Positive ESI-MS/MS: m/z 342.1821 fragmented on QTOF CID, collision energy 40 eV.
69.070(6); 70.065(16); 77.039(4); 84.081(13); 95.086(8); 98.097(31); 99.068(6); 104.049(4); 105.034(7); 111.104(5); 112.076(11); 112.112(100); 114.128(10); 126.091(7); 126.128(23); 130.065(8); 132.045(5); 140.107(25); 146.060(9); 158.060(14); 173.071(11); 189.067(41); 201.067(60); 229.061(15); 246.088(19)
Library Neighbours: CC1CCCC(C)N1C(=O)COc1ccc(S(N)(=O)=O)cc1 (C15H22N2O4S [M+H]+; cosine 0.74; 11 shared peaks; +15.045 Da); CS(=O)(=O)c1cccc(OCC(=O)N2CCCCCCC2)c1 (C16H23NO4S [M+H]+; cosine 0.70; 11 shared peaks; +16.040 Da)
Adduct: [M+H]+
Candidate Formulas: C17H28NO4P (-2.3 ppm), C19H23N3O3 (+2.6 ppm), C16H27ClF3NO (+4.4 ppm), C16H24F5NO (-8.7 ppm); 41 CHNOPSFCl formulas within 10 ppm
Formula: C19H23N3O3
Fragments: 201.067 C11H9N2O2+, 189.067 C10H9N2O2+, 112.112 C7H14N+
Diagnostic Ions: 84.081 = tetrahydropyridinium (piperidine type)
Groups: amide, benzene ring, piperidine, pyrimidine
Smiles: CC1CCCC(C)N1C(=O)COc1cccc(Oc2ncccn2)c1
Name: 1-(2,6-dimethylpiperidin-1-yl)-2-[3-(pyrimidin-2-yloxy)phenoxy]ethan-1-one
